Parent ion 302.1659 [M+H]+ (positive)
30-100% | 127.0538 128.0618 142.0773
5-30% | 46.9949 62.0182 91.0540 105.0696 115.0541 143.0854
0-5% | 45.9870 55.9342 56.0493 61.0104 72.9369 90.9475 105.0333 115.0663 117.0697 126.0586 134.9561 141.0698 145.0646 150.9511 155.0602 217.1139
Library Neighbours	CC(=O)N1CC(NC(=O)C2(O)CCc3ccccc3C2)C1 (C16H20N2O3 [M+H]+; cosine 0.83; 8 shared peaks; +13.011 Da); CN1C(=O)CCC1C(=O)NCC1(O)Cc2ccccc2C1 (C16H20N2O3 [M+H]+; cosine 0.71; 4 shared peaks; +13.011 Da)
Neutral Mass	301.1590
Formula	C17H20FN3O
Fragments	145.0646 C10H9O+; 143.0854 C11H11+; 142.0773 C6H9FN3+; 128.0618 C5H7FN3+; 127.0538 C10H7+; 115.0541 C9H7+; 105.0696 C8H9+; 91.0540 C7H7+
Smiles	CCc1ncnc(NCC2(c3ccccc3)CC(O)C2)c1F
Name	(1s,3s)-3-{[(6-ethyl-5-fluoropyrimidin-4-yl)amino]methyl}-3-phenylcyclobutan-1-ol
Instrument	Orbitrap ID-X
Collision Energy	NCE 60
